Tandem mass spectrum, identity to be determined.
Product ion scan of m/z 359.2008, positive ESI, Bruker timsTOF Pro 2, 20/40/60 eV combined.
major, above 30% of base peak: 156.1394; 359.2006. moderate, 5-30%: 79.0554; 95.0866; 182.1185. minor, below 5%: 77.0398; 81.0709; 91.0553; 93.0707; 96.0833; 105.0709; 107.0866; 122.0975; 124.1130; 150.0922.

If [M+H]+ is correct, the neutral compound is 359.2008 - 1.0073 = 358.1935 Da.
Mass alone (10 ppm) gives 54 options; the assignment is C17H30N2O4S, error +2.5 ppm, RDBE 4.
Top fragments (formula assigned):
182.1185 C10H16NO2+, loss of C7H15NO2S
156.1394 C9H18NO+, loss of C8H13NO3S
124.1130 C8H14N+, loss of C9H17NO4S
95.0866 C7H11+, loss of C10H20N2O4S
79.0554 C6H7+, loss of C11H24N2O4S
Structural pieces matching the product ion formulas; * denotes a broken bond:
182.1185 *C(=O)N1CC(COC)(C2CCC2)C1
156.1394 *N1CC(COC)(C2CCC2)C1
124.1130 *CC1(C2CCC2)CN(*)C1
The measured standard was 3-cyclobutyl-N-[2-(1,1-dioxo-1lambda6-thian-4-yl)ethyl]-3-(methoxymethyl)azetidine-1-carboxamide (C17H30N2O4S), SMILES COCC1(C2CCC2)CN(C(=O)NCCC2CCS(=O)(=O)CC2)C1.
